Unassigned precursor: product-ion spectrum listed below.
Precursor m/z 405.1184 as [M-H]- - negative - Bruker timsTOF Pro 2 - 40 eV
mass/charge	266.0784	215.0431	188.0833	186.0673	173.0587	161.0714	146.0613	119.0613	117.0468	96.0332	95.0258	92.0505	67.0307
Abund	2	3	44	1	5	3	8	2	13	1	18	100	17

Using [M-H]-, the arithmetic 405.1184 + 1.0073 gives 406.1257 Da for M.
Mass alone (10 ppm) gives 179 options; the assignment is C19H17F3N4O3, error +1.0 ppm, RDBE 12.
So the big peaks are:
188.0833 C10H10N3O-, loss of C9H6F3NO2
146.0613 C9H8NO-, loss of C10H8F3N3O2
92.0505 C6H6N-, loss of C13H10F3N3O3
67.0307 C3H3N2-, loss of C16H13F3N2O3
Substructure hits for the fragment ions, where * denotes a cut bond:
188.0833 *C1=NN(c2ccccc2)C(=O)C(C)N1
146.0613 *C(C)C(=O)N(*)c1ccccc1
Record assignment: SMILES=CC1NC(C(=O)Nc2cccc(OCC(F)(F)F)c2)=NN(c2ccccc2)C1=O; formula=C19H17F3N4O3
